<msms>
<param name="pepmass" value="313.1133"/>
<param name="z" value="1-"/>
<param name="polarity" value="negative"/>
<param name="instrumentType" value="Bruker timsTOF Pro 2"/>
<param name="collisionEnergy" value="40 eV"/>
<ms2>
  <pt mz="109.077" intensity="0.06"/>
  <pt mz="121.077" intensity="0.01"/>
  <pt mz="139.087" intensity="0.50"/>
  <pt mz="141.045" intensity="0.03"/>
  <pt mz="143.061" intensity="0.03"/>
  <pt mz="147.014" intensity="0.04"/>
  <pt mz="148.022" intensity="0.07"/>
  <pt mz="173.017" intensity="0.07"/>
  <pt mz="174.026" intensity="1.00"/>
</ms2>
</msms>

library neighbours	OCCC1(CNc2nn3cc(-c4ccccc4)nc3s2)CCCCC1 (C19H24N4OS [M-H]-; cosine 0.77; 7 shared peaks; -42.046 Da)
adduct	[M-H]-
neutral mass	314.1201
formula	C16H18N4OS
rdbe	10
smiles	c1ccc(-c2cn3nc(NCC4CCOCC4)sc3n2)cc1
